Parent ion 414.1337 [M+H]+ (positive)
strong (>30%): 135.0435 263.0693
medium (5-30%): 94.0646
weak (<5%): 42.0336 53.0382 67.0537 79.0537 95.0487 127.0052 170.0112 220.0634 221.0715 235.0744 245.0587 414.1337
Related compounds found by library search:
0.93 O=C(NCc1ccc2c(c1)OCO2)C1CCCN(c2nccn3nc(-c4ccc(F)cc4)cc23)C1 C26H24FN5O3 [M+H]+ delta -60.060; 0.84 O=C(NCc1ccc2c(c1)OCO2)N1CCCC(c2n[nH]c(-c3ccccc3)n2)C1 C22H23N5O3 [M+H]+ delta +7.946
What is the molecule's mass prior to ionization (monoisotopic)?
413.1255
Which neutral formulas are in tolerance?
C14H25Cl2F4N3O2 (+1.0 ppm), C20H20ClN5O3 (+2.3 ppm), C15H25FNO9P (+3.2 ppm), C20H28ClNO2S2 (+3.4 ppm), C18H16FN7O4 (+4.0 ppm); 90 CHNOPSFCl formulas within 5 ppm
Elemental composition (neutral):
C20H20ClN5O3
Top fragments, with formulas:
263.0693 C12H12ClN4O+; 94.0646 C6H8N+
Annotation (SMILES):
O=C(NCc1ccc2c(c1)OCO2)C1CCCN(c2nnc3c(Cl)cccn23)C1
Chemical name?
N-[(2H-1,3-BENZODIOXOL-5-YL)METHYL]-1-{8-CHLORO-[1,2,4]TRIAZOLO[4,3-A]PYRIDIN-3-YL}PIPERIDINE-3-CARBOXAMIDE
Instrument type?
Orbitrap ID-X
Which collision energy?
NCE 45%
